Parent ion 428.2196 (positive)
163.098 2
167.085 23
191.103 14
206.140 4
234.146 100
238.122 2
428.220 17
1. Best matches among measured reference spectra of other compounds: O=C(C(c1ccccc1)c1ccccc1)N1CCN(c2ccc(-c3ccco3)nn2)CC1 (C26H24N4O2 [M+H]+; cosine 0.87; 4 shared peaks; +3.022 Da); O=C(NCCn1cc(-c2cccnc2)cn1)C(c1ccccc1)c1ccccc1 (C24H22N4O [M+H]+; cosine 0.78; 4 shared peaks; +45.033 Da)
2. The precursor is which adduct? [M+H]+
3. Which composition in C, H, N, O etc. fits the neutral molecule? C24H25N7O
4. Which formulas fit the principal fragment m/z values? 234.146 C10H16N7+, 191.103 C8H11N6+, 167.085 C13H11+
5. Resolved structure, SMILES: CCn1nnc2c(N3CCN(C(=O)Cc4ccc(-c5ccccc5)cc4)CC3)ncnc21
6. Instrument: Orbitrap ID-X
7. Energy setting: NCE 30
